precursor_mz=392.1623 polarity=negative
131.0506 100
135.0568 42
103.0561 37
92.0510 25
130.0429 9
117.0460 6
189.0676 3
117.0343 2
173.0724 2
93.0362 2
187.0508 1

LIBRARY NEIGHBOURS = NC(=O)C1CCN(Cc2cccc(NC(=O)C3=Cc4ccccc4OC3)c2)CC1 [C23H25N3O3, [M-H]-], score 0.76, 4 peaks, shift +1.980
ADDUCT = [M-H]-
FORMULA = C22H23N3O4
FRAGMENTS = 135.0568 C7H7N2O-, 131.0506 C9H7O-, 103.0561 C8H7-
GROUPS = amide; benzene ring
SMILES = CCN(CCC(=O)Nc1ccc(C(N)=O)cc1)C(=O)C1=Cc2ccccc2OC1
INSTRUMENT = Bruker timsTOF Pro 2
COLLISION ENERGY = 60 eV
CCS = 201.0
